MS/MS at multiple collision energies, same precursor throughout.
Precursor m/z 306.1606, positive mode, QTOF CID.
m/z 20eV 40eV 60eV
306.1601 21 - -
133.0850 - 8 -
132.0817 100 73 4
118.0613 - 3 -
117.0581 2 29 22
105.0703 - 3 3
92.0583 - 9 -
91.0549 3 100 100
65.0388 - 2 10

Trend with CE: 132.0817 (C9H10N+) dominant early, 91.0549 (C7H7+) dominant late.
{"adduct": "[M+H-CH3OH]+", "fragments": "132.0817 C9H10N+; 117.0581 C8H7N+; 91.0549 C7H7+", "formula": "C20H23N3O2", "smiles": "COCc1ccccc1NC(C)c1nnc(-c2ccc(C)c(C)c2)o1"}
